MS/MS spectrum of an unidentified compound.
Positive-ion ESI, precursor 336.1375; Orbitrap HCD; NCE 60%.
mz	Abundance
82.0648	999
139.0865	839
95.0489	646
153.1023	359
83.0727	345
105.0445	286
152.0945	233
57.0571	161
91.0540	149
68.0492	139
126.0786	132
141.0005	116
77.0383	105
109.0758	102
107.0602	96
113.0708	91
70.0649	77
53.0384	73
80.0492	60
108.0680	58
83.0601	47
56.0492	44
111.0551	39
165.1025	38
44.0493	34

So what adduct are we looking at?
[M+H]+
Elemental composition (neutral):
C16H21N3O3S
Functional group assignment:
sulfonamide, benzene ring, piperidine
Predicted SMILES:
o1c(C(C)C)nnc1C1CCN(S(=O)(=O)c2ccccc2)CC1
